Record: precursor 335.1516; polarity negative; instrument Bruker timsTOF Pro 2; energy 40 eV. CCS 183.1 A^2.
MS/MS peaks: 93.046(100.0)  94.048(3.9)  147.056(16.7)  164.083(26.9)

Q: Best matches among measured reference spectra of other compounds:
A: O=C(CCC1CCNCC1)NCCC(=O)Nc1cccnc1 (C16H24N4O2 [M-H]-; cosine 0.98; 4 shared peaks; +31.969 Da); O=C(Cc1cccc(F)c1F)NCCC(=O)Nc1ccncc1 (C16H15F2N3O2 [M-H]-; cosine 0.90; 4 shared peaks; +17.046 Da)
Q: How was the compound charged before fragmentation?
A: [M-H]-
Q: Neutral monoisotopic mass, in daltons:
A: 336.1586
Q: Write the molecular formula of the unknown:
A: C19H20N4O2
Q: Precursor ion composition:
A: C19H19N4O2-
Q: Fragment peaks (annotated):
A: 164.083 C8H10N3O-; 147.056 C8H7N2O-; 93.046 C5H5N2-
Q: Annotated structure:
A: Cc1cn(CC(=O)NCCC(=O)Nc2ccncc2)c2ccccc12
Q: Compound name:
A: 3-[2-(3-methyl-1H-indol-1-yl)acetamido]-N-(pyridin-4-yl)propanamide
